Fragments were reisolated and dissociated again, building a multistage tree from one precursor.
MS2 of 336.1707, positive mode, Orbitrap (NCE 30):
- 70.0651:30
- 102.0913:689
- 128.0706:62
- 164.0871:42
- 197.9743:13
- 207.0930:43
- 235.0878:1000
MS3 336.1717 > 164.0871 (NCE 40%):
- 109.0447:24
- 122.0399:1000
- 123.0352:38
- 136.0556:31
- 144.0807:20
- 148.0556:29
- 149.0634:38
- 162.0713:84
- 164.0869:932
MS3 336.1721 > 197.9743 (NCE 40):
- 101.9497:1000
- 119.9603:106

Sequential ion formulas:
C17H23FN3O3+ -(C7H12N2O3)-> C10H11FN+
State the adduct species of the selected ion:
[M+H]+
Which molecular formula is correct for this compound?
C17H22FN3O3
Connectivity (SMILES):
O=C(NC1CCCN(c2ccccc2F)C1=O)N1CCCOCC1
